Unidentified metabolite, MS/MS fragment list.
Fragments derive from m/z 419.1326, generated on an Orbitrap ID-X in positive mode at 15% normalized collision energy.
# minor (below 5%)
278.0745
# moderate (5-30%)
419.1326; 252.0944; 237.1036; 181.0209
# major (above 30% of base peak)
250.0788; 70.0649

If [M+H]+ is correct, the neutral compound is 419.1326 - 1.0073 = 418.1253 Da.
formula_candidates=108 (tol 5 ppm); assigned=C20H17F3N4O3; error=+0.1 ppm; rdbe=13
Fragment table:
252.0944 C12H12F2N3O+, loss of C8H6FNO2
250.0788 C12H10F2N3O+, loss of C8H8FNO2
237.1036 C12H14FN2O2+, loss of C8H4F2N2O
181.0209 C8H3F2N2O+, loss of C12H15FN2O2
70.0649 C4H8N+, loss of C16H10F3N3O3; pyrrolinium (proline/pyrrolidine immonium)
Final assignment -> 2-[3-(2,4-difluorophenyl)-1,2,4-oxadiazol-5-yl]-N-(3-fluoro-4-methoxyphenyl)pyrrolidine-1-carboxamide, C20H17F3N4O3, c1cc(NC(=O)N2CCCC2c2nc(-c3ccc(F)cc3F)no2)cc(F)c1OC
